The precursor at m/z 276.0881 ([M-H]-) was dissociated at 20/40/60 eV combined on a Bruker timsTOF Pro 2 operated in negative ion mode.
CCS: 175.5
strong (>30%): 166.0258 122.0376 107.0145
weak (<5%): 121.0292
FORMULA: C14H15NO5
PRECURSOR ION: C14H14NO5-
SMILES: COc1cc(C(=O)O)ccc1OCc1nc(C)c(C)o1
NAME: 4-[(4,5-dimethyl-1,3-oxazol-2-yl)methoxy]-3-methoxybenzoic acid
